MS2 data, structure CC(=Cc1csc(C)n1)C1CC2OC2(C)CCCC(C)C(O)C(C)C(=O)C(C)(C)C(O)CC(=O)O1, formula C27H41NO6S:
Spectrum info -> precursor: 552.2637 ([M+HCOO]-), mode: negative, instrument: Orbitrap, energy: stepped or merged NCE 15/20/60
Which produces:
msms <- data.frame(productMz = c(44.998, 68.998, 99.081, 336.163, 378.173, 406.168, 506.256, 552.261),
  intensity = c(250, 687, 59, 52, 89, 768, 1000, 214),
  assignment = c(NA, NA, NA, NA, NA, NA, "C27H40NO6S-", NA))
